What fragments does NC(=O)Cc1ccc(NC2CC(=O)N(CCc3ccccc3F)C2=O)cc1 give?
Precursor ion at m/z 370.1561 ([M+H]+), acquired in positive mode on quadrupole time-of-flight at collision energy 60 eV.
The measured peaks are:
High (30-100%): 103.055 106.066 132.081. Mid (5-30%): 77.039 79.055 104.052 105.058 105.070 117.058 118.065 123.061 130.066 134.060 161.072 177.104. Low (0-5%): 91.054 131.072 158.060 160.076 203.082.
CCS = 185.8
